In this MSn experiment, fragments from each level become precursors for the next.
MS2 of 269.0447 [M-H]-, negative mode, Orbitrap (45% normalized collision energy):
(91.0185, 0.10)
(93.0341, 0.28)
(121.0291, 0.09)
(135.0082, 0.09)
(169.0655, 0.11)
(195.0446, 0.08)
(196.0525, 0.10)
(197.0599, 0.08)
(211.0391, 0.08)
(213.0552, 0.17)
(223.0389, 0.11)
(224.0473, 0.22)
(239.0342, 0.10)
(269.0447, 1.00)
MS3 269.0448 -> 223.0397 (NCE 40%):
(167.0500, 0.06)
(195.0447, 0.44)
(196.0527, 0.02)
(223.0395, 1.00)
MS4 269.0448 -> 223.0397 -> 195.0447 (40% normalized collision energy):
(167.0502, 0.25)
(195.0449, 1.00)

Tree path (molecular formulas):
C15H9O5- -(CH2O2)-> C14H7O3- -(CO)-> C13H7O2-
formula: C15H10O5
np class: Shikimates and Phenylpropanoids; Flavonoids; Flavonols
name: 3,7,4'-Trihydroxyflavone
smiles: O=c1c(O)c(-c2ccc(O)cc2)oc2cc(O)ccc12
reported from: Pterocarpus marsupium, Dorycnium pentaphyllum, Baptisia simplicifolia, among others
